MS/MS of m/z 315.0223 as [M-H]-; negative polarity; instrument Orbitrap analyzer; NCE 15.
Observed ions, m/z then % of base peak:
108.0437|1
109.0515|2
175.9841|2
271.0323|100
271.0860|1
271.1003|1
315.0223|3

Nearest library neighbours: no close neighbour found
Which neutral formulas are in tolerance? C7H8ClF3N6O3 (-0.9 ppm), C10H12N4O4S2 (-1.3 ppm), C20H9ClO2 (+1.5 ppm); 47 CHNOPSFCl formulas within 5 ppm
State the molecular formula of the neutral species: C10H12N4O4S2
Molecular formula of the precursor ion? C10H11N4O4S2-
Fragment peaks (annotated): 271.0323 C9H11N4O2S2-
What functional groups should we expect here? carboxylic acid, sulfonamide, thiophene
Tentative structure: Cc1cc(S(=O)(=O)NCCc2ncn[nH]2)sc1C(=O)O
